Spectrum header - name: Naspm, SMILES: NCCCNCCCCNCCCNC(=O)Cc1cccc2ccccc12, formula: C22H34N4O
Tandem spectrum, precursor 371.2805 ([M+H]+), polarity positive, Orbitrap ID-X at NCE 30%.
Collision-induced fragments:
strong (>30%): 112.1120 [C7H14N+] 129.1386 [C7H17N2+] 226.1227 [C15H16NO+] 297.1962 [C19H25N2O+]
weak (<5%): 58.0650 [C3H8N+] 72.0807 [C4H10N+] 84.0810 [C5H10N+]
